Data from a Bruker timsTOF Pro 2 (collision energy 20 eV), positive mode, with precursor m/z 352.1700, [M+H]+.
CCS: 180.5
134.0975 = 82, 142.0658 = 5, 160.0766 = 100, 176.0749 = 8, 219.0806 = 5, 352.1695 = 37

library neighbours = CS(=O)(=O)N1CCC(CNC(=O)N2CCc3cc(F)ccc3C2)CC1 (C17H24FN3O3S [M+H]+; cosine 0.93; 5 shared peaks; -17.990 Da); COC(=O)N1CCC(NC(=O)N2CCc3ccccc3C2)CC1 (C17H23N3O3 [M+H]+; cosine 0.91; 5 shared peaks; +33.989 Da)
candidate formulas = C13H24F2N5O2P (-2.4 ppm), C17H25N3O3S (+3.0 ppm), C15H27FNO5P (+4.7 ppm), C16H24F3NO4 (-8.6 ppm); 48 CHNOPSFCl formulas within 10 ppm
formula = C17H25N3O3S
name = N-[1-(ethanesulfonyl)piperidin-4-yl]-1,2,3,4-tetrahydroisoquinoline-2-carboxamide
smiles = C1(NC(=O)N2CCc3ccccc3C2)CCN(S(=O)(=O)CC)CC1
